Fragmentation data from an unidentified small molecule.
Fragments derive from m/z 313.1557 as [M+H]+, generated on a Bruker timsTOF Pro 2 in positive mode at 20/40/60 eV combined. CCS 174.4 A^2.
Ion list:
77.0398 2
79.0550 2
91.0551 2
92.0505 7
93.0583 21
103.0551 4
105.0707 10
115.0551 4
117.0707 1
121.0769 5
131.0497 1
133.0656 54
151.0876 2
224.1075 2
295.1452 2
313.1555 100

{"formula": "C18H20N2O3", "rdbe": "10", "groups": "amide; alcohol; benzene ring; pyridine", "smiles": "O=C(C1OCCc2ccccc21)N(CCO)Cc1cccnc1"}
